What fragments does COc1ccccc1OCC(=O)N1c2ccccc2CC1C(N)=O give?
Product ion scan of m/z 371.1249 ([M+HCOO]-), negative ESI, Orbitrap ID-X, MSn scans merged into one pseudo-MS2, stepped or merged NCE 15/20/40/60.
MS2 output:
INTENSE, above 30% of base peak: 44.9976 / 108.0215 [C6H4O2-] / 123.0452 [C7H7O2-] / 201.0669 [C11H9N2O2-] / 325.1177 [C18H17N2O4-]
